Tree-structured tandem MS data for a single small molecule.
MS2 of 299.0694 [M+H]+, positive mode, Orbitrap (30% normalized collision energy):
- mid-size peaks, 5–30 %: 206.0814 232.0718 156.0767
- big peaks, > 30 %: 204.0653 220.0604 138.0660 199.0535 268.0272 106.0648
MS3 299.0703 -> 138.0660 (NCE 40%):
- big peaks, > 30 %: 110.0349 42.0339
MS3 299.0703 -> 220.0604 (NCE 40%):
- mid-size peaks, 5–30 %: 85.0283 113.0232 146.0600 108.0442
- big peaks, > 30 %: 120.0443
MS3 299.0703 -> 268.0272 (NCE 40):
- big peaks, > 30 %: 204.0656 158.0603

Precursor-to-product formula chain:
C12H15N2O5S+ -(CH5N)-> C11H10NO5S+
From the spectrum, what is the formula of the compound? C12H14N2O5S. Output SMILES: CNS(=O)(=O)c1ccc(N2CC(C(=O)O)CC2=O)cc1.
